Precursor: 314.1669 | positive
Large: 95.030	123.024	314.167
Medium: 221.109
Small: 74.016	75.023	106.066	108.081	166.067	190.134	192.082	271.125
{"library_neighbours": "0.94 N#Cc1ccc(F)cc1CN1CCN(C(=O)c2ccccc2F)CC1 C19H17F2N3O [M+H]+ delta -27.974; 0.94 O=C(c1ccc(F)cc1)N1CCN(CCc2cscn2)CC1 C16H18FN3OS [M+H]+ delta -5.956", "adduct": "[M+H]+", "formula": "C18H20FN3O", "smiles": "O=C(c1ccc(F)cc1)N1CCN(CCc2cccnc2)CC1", "instrument": "Bruker timsTOF Pro 2", "collision_energy": "stepped 20/40/60 eV", "ccs": "169.3"}
